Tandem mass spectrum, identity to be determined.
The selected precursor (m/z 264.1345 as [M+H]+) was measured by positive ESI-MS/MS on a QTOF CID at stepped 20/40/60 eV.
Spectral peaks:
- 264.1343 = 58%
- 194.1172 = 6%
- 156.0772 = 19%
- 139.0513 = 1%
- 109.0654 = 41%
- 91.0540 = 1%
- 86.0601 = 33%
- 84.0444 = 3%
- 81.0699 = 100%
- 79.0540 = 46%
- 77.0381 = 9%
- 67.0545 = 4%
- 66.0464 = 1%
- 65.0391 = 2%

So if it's [M+H]+, the molecule itself is 264.1345 - 1.0073 = 263.1272 Da.
Got 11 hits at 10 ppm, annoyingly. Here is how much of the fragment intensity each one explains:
C13H17N3O3 +0.9 ppm, 100%
C10H18FN3O4 -3.5 ppm, 96%
C8H18ClN7O +4.1 ppm, 96%
C7H18N7O2P +4.8 ppm, 100%
C11H22NO4P -5.4 ppm, 94%
Tied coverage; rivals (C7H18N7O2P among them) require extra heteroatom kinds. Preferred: C13H17N3O3, +0.9 ppm, RDBE 7.
Can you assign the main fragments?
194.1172 C11H16NO2+, loss of C2H2N2O
156.0772 C6H10N3O2+, loss of C7H8O
109.0654 C7H9O+, loss of C6H9N3O2
86.0601 C4H8NO+, loss of C9H10N2O2
81.0699 C6H9+, loss of C7H9N3O3
79.0540 C6H7+, loss of C7H11N3O3
77.0381 C6H5+, loss of C7H13N3O3
Cleaved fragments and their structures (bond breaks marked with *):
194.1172 *C1COCCN1C(=O)C1CC1C1CC1
156.0772 *N1CCOCC1c1ncon1
109.0654 *C(=O)C1CC1C1CC1
86.0601 *C1COCCN1*
Solution: 4-{[1,1'-bi(cyclopropane)]-2-carbonyl}-3-(1,2,4-oxadiazol-3-yl)morpholine (C13H17N3O3), SMILES O=C(C1CC1C1CC1)N1CCOCC1c1ncon1.
Any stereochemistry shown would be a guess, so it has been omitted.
